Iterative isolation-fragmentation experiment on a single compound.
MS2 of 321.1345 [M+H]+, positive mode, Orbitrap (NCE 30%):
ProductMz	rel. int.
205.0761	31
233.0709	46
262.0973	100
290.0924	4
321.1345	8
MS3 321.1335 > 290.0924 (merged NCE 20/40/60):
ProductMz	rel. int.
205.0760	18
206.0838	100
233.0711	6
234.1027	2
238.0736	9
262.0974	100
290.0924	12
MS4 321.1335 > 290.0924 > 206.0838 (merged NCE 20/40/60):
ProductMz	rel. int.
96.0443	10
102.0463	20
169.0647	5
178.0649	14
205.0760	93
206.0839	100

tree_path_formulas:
C18H17N4O2+ -(CH5N)-> C17H12N3O2+ -(C3H2NO2)-> C14H10N2+
Formula: C18H16N4O2
Smiles: CNC(=O)CNC(=O)c1cc(-c2ccccn2)nc2ccccc12
